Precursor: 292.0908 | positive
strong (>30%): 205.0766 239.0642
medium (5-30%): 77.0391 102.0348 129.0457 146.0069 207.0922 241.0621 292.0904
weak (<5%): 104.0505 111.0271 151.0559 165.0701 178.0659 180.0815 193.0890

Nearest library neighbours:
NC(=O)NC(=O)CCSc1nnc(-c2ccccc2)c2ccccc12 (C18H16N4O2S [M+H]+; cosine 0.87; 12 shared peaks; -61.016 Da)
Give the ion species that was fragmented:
[M+H]+
Possible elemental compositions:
C17H13N3S (+1.7 ppm), C6H13ClF3N7O (+4.5 ppm), C9H9F4N7 (-7.0 ppm), C10H18N3O3PS (+9.9 ppm), C9H11F6N3O (+9.9 ppm); 37 CHNOPSFCl formulas within 10 ppm
Which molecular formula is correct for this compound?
C17H13N3S
Loss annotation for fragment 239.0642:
C3H3N
Give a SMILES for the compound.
N#CCCSc1nnc(-c2ccccc2)c2ccccc12
Which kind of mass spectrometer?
Bruker timsTOF Pro 2
Energy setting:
20/40/60 eV combined
CCS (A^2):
166.2
